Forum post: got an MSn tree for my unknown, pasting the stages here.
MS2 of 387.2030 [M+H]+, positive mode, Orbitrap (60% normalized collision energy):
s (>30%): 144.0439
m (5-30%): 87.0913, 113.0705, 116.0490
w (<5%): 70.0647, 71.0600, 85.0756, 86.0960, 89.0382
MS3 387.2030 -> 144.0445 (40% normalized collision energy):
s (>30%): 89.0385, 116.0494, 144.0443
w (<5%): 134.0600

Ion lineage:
C20H27N4O4+ -(C11H21N3O3)-> C9H6NO+
{"formula": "C20H26N4O4", "smiles": "CCC(C)C(NC(=O)N1CCN(C(=O)c2cc3ccccc3[nH]2)CC1)C(=O)O"}
